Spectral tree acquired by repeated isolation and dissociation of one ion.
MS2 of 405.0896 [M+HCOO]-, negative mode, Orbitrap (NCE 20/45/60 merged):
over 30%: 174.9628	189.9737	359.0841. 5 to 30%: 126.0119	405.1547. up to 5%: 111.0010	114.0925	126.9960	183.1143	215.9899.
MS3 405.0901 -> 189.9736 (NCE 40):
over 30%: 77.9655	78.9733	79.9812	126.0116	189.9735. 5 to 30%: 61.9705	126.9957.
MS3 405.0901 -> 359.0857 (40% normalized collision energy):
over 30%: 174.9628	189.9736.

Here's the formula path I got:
C16H22ClN2O6S- -(C10H17NO4)-> C6H5ClNO2S-
C16H22ClN2O6S- -(CH2O2)-> C15H20ClN2O4S-
- Provide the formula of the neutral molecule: C15H21ClN2O4S
- Proposed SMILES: CC(NS(=O)(=O)c1ccc(Cl)cc1)C(=O)NCC1(O)CCCC1
